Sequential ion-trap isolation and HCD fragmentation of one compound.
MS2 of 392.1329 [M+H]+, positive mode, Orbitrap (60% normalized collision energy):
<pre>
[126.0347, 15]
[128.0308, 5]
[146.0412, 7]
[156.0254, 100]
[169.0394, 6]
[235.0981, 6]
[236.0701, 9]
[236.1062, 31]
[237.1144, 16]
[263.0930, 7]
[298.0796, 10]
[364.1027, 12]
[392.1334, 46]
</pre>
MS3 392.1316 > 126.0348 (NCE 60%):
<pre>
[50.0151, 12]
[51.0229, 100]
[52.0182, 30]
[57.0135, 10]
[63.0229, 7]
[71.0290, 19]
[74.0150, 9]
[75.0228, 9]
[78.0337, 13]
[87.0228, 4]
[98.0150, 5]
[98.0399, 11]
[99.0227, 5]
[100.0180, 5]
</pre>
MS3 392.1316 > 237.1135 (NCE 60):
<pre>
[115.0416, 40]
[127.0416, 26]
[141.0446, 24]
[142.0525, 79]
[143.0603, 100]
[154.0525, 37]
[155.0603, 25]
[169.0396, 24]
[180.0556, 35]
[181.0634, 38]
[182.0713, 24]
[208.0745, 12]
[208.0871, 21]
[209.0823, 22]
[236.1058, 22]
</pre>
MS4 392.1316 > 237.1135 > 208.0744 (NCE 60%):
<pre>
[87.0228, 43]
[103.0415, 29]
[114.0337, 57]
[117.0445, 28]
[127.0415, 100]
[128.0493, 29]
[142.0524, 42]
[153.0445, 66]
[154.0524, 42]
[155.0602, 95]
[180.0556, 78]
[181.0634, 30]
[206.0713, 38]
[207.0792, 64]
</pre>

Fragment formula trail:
C21H16F2N5O+ -(C7H3F2NO)-> C14H13N4+ -(C2H5)-> C12H8N4+
formula: C21H15F2N5O
smiles: Nc1ccc(F)c(C(=O)c2c[nH]c3ncc(-c4cnc(C5CC5)nc4)cc23)c1F
